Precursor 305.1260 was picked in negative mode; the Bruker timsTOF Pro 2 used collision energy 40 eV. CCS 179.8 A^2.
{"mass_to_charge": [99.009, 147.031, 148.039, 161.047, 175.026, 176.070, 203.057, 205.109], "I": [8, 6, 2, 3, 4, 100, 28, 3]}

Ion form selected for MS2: [M-H]-. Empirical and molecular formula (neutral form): C14H18N4O4. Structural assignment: CCn1c(=O)n(CC)c2nc(NC(=O)CCC(=O)O)ccc21. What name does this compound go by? 3-({1,3-diethyl-2-oxo-1H,2H,3H-imidazo[4,5-b]pyridin-5-yl}carbamoyl)propanoic acid.
